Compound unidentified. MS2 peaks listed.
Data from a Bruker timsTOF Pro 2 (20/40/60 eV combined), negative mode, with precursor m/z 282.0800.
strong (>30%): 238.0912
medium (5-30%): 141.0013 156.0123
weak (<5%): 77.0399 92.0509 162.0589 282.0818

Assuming [M-H]-, what neutral mass results? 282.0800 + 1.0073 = 283.0873 Da.
formula_candidates=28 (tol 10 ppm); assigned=C13H17NO4S; error=-2.0 ppm; rdbe=6
Sub-formulas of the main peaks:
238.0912 C12H16NO2S-, loss of carbon dioxide (CO2)
156.0123 C6H6NO2S-, loss of C7H10O2
141.0013 C6H5O2S-, loss of C7H11NO2
What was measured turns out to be O=C(O)CC1CCCCN1S(=O)(=O)c1ccccc1, i.e. C13H17NO4S.
